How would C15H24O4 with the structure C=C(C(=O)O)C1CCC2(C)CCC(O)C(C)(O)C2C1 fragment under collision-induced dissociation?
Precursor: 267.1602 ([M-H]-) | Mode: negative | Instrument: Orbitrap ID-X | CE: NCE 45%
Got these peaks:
ion at 57.0342, 11
ion at 177.1282, 23
ion at 189.1283, 20
ion at 203.1434, 100
ion at 205.1592, 26
ion at 207.1387, 10
ion at 221.1539, 11
ion at 267.1592, 60
